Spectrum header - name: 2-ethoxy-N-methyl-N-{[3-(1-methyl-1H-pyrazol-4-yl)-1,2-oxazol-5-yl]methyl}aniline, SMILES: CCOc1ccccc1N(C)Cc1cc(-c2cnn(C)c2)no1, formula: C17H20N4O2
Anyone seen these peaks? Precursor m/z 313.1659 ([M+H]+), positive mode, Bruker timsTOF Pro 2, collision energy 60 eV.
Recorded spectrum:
65.0389:21
67.0542:22
77.0387:133
80.0495:54
94.0656:999
95.0495:199
108.0447:92
122.0606:928
134.0607:185
